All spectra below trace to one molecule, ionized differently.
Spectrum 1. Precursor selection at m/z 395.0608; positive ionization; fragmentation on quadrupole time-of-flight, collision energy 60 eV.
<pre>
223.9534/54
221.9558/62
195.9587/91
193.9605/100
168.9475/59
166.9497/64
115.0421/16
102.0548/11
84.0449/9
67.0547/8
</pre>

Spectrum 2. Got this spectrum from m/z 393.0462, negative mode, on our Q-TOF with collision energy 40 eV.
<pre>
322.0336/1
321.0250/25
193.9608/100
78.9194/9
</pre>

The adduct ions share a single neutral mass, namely 394.0535 from 395.0608 as [M+H]+, 394.0535 from 393.0462 as [M-H]-.
1. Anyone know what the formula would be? C17H19BrN2O4
2. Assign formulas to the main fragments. from the [M+H]+ precursor, 221.9558 C9H5BrNO+, 193.9605 C8H5BrN+, 115.0421 C8H5N+, 102.0548 C4H8NO2+, 84.0449 C4H6NO+
3. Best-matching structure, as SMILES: O=C(O)CCN(C(=O)c1[nH]c2ccccc2c1Br)C1CCOCC1
4. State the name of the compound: 3-[1-(3-bromo-1H-indol-2-yl)-N-(oxan-4-yl)formamido]propanoic acid
